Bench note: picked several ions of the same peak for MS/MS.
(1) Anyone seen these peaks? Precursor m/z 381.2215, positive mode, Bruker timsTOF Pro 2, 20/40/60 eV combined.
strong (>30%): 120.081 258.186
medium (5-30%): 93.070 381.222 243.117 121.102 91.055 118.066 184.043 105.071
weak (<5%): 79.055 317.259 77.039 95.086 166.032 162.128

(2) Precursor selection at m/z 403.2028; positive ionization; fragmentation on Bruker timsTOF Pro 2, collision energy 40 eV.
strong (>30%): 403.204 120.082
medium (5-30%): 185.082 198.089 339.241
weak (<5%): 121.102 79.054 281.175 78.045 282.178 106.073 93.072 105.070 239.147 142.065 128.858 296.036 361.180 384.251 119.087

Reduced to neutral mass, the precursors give 380.2142 from 381.2215 as [M+H]+, 380.2136 from 403.2028 as [M+Na]+.
Q: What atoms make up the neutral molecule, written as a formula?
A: C20H32N2O3S
Q: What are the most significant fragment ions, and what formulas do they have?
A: from the [M+Na]+ precursor, 198.089 C11H13NNaO+; 185.082 C10H12NNaO+; 121.102 C9H13+; 120.082 C8H10N+; 79.054 C6H7+
Q: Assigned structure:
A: CC(C)NS(=O)(=O)Cc1ccccc1CNC(=O)CCC1CCCCC1
